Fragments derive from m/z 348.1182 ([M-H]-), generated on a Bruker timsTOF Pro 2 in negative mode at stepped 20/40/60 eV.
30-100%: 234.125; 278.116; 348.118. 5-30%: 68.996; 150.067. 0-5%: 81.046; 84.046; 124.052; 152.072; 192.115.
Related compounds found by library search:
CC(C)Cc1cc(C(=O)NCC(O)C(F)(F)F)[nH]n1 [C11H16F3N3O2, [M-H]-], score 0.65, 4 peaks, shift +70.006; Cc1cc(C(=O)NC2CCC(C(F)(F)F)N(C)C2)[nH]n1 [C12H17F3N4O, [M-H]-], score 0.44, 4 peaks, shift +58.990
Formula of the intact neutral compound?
C14H18F3N3O4
Assign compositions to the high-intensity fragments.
278.116 C13H16N3O4-; 152.072 C8H10NO2-; 150.067 C7H8N3O-; 124.052 C5H6N3O-; 84.046 C4H6NO-; 81.046 C4H5N2-; 68.996 CF3-
Equivalents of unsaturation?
6
Substructures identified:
carboxylic acid; amide; alcohol; piperidine; pyrazole; trifluoromethyl
Q: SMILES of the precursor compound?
Cn1ncc(C(=O)O)c1C(=O)N1CCC(C(C)(O)C(F)(F)F)CC1
